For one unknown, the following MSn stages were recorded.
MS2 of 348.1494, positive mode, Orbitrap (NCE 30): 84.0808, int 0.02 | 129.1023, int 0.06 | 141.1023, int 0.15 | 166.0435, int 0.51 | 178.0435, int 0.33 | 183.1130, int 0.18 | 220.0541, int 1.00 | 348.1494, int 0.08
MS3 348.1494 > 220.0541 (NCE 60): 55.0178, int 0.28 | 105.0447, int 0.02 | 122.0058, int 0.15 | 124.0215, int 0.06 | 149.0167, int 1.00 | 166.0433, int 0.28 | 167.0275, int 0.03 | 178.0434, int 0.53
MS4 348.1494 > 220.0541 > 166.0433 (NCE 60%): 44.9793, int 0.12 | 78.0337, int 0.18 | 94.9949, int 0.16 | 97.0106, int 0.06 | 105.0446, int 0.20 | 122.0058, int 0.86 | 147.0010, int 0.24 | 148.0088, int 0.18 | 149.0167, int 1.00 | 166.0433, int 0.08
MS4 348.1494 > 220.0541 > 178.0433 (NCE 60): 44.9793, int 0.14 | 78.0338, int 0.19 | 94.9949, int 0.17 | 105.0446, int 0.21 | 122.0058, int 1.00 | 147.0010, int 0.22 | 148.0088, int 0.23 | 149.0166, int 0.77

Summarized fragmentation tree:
C16H22N5O2S+ -(C6H12N2O)-> C10H10N3OS+ -(C3H2O)-> C7H8N3S+
C16H22N5O2S+ -(C6H12N2O)-> C10H10N3OS+ -(C2H2O)-> C8H8N3S+
{"adduct": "[M+H]+", "formula": "C16H21N5O2S", "smiles": "c12ncnc(NCCC(=O)N3CCN(C(C)=O)CC3)c1c(C)cs2"}
